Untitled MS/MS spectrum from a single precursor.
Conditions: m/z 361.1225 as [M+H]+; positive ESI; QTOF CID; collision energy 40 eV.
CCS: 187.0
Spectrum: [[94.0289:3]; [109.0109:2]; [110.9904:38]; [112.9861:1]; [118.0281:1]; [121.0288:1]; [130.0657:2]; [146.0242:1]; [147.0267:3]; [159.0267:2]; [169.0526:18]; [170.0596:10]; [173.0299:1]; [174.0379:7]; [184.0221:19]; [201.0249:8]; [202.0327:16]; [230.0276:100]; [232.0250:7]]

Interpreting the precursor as [M+H]+ gives M = 361.1225 - 1.0073, i.e. 360.1152 Da.
10 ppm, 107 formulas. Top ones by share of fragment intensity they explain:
C16H14F2N6O2 +1.6 ppm, 81%
C9H22FN6O4PS +2.0 ppm, 87%
C18H20N2O4S +2.3 ppm, 97%
C15H19ClF2N4O2 -3.4 ppm, 93%
The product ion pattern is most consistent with C18H20N2O4S (mass error +2.3 ppm, RDBE 10).
Explaining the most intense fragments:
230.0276 C12H8NO2S+, loss of C6H13NO2
202.0327 C11H8NOS+, loss of C7H13NO3
201.0249 C11H7NOS+, loss of C7H14NO3
184.0221 C11H6NS+, loss of C7H15NO4
174.0379 C10H8NS+, loss of C8H13NO4
170.0596 C11H8NO+, loss of C7H13NO3S
110.9904 C5H3OS+, loss of C13H18N2O3
With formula C18H20N2O4S, the structure that explains the spectrum is COCC1CN(C(=O)c2cccc(NC(=O)c3cccs3)c2)CCO1.
